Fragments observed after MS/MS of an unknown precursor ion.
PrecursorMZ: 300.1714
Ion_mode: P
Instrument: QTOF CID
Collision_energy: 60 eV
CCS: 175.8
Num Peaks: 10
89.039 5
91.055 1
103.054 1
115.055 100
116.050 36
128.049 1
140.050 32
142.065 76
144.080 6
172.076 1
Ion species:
[M+H]+
What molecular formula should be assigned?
C17H21N3O2
Which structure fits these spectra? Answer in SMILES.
c1ccc2nc(OC)c(CNCC3CCCNC3=O)cc2c1
